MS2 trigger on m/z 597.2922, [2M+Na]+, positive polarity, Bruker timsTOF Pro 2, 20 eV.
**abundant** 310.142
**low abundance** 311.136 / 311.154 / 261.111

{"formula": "C17H21NO3", "precursor_ion": "C34H42N2NaO6+", "fragments": "310.142 C17H21NNaO3+"}
